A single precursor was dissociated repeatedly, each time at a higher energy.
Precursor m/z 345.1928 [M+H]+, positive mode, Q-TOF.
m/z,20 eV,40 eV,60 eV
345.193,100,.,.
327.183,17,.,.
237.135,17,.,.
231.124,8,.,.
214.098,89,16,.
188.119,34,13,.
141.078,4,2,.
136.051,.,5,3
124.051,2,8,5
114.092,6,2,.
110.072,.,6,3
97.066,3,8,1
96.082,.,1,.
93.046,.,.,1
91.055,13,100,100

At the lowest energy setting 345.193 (C18H25N4O3+) is the base peak; at the highest, 91.055 (C7H7+) is.
{"formula": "C18H24N4O3", "smiles": "Cc1cc(NC(=O)NCC2(O)CCOCC2)n(Cc2ccccc2)n1"}
